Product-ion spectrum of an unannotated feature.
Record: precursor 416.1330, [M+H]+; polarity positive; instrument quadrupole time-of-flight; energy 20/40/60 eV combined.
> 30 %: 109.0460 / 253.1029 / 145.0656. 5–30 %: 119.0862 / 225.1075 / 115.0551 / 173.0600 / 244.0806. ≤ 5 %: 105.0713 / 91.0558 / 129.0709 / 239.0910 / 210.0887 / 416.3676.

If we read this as [M+H]+, the neutral should be 416.1330 - 1.0073 = 415.1257 Da.
Formula: C22H22FNO4S, +0.9 ppm, RDBE 12 (one of 172 candidates at 10 ppm).
Identify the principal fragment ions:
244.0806 C11H15FNO2S+, loss of C11H8O2
173.0600 C11H9O2+, loss of C11H14FNO2S
109.0460 C7H6F+, loss of C15H17NO4S; fluorobenzyl
Final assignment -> N-(1,1-dioxo-1lambda6-thiolan-3-yl)-N-[(4-fluorophenyl)methyl]-2-(6-methyl-1-benzofuran-3-yl)acetamide, C22H22FNO4S, Cc1ccc2c(CC(=O)N(Cc3ccc(F)cc3)C3CCS(=O)(=O)C3)coc2c1
